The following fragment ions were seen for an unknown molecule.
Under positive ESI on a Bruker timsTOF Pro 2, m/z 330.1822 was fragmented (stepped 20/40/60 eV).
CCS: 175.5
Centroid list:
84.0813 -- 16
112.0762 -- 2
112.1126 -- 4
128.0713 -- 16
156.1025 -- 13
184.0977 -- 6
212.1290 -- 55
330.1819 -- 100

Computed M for [M+H]+: 330.1822 - 1.0073 = 329.1749
Note: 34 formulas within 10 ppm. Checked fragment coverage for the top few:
C15H24FN3O4 -0.5 ppm, 100%
C16H28NO4P -2.0 ppm, 100%
C18H23N3O3 +3.0 ppm, 100%
Parsimony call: C18H23N3O3 (+3.0 ppm, RDBE 9) beats C15H24FN3O4, which covers the fragments equally but needs more heteroatom kinds.
Main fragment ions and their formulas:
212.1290 C11H18NO3+, loss of C7H6N2
184.0977 C9H14NO3+, loss of C9H10N2
156.1025 C8H14NO2+, loss of C10H10N2O
128.0713 C6H10NO2+, loss of C12H14N2O
84.0813 C5H10N+, loss of C13H14N2O3; tetrahydropyridinium (piperidine type)
Putative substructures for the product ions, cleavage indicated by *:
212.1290 *CCC(=O)N1CCCC(C(=O)OCC)C1
184.0977 *C(=O)N1CCCC(C(=O)OCC)C1
156.1025 *N1CCCC(C(=O)OCC)C1
128.0713 *OC(=O)C1CCCN(*)C1
So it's CCOC(=O)C1CCCN(C(=O)CCn2cnc3ccccc32)C1, which fits C18H23N3O3.
